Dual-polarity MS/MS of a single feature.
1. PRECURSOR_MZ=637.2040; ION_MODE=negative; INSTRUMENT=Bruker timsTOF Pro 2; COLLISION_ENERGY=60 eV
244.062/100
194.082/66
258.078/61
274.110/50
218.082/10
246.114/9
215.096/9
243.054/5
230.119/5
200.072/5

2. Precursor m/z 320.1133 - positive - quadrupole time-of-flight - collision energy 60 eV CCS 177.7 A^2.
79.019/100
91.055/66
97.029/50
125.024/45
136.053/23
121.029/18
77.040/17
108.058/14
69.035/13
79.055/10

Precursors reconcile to 319.1056 from 637.2040 as [2M-H]-; 319.1060 from 320.1133 as [M+H]+.
Molecular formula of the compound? C16H17NO6. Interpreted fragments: from the [M+H]+ precursor, 136.053 C8H8O2+, 125.024 C6H5O3+, 97.029 C5H5O2+, 91.055 C7H7+, 79.019 C5H3O+. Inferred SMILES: COc1cc(C(=O)NCc2ccc(C(=O)O)o2)cc(OC)c1C.
